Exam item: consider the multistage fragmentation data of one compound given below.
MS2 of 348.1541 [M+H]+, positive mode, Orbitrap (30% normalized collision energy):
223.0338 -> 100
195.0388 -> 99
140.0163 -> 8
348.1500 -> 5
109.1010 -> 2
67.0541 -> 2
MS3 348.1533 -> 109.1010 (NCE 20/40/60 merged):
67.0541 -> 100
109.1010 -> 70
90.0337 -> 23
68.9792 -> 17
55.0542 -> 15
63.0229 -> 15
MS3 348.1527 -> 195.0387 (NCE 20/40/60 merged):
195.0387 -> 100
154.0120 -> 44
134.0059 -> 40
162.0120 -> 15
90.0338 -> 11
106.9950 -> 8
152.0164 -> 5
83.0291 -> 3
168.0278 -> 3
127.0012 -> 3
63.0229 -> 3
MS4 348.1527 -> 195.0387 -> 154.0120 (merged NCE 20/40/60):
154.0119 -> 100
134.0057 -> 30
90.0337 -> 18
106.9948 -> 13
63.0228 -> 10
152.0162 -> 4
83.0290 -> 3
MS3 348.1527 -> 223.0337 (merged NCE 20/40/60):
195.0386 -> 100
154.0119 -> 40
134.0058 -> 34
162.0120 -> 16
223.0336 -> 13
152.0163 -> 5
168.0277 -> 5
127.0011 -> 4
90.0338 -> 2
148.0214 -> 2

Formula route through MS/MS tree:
C18H23FN3OS+ -(C10H10FN3OS)-> C8H13+
C18H23FN3OS+ -(C9H15NO)-> C9H8FN2S+ -(C2H3N)-> C7H5FNS+
C18H23FN3OS+ -(C8H15N)-> C10H8FN2OS+
Q: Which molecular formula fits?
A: C18H22FN3OS
Q: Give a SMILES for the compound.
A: CN(CC(=O)NCCC1=CCCCC1)c1nc2c(F)cccc2s1
